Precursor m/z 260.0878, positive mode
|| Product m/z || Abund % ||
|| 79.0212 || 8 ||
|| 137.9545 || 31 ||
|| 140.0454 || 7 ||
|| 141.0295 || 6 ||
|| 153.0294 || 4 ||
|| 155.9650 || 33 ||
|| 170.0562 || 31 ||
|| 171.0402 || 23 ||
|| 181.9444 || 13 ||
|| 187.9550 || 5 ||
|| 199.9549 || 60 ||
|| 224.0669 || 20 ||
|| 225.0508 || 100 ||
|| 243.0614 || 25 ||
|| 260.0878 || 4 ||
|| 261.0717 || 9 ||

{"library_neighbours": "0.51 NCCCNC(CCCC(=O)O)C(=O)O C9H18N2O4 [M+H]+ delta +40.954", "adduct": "[M+H]+", "formula": "C9H13N3O6", "rdbe": "5", "instrument": "Orbitrap ID-X", "collision_energy": "NCE 20"}
